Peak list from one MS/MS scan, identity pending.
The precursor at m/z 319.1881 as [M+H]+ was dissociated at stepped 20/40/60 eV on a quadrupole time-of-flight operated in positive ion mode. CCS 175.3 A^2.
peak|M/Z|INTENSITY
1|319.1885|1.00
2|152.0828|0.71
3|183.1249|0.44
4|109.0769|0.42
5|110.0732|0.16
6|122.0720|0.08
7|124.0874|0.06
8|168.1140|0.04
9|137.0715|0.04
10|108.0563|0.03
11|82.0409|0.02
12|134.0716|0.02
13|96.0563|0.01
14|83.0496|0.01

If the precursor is [M+H]+, then M = 319.1881 - 1.0073 = 318.1808 Da.
Elemental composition C15H22N6O2 (+1.3 ppm, RDBE 8), picked from 24 formulas within 10 ppm.
Interpreting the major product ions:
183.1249 C8H15N4O+, loss of C7H8N2O
168.1140 C8H14N3O+, loss of C7H9N3O
152.0828 C7H10N3O+, loss of C8H13N3O
137.0715 C7H9N2O+, loss of C8H14N4O
124.0874 C6H10N3+, loss of C9H13N3O2
122.0720 C6H8N3+, loss of C9H15N3O2
110.0732 C5H8N3+, loss of C10H15N3O2
109.0769 C6H9N2+, loss of C9H14N4O2
108.0563 C5H6N3+, loss of C10H17N3O2
Proposed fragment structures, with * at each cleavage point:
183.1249 *N(C)CC1OCCC1c1ncn[nH]1
168.1140 *N(C)C(=O)Cc1c(C)n[nH]c1C
152.0828 *CC1OCCC1c1ncn[nH]1
137.0715 *C(=O)Cc1c(C)n[nH]c1C
Our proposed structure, Cc1n[nH]c(C)c1CC(=O)N(C)CC1OCCC1c1ncn[nH]1, matches the formula C15H22N6O2.
